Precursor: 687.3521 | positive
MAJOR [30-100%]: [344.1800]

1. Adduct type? [2M+H]+
2. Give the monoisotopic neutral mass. 343.1718
3. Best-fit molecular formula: C19H25N3OS
4. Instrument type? Bruker timsTOF Pro 2
5. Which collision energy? 20 eV
6. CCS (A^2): 275.5
